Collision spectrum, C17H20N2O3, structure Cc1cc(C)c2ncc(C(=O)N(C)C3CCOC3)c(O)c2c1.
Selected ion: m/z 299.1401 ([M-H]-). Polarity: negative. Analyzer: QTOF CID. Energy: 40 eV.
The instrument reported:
<mz>171.069 172.076 181.077 211.087 212.108 229.098 269.129 299.139</mz>
<h>70 100 12 9 20 64 34 40</h>
<assignment>"C11H9NO-" "C11H10NO-" "C12H9N2-" "C13H11N2O-" "" "C13H13N2O2-" "C16H17N2O2-" "C17H19N2O3-"</assignment>
Collision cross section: 175.9
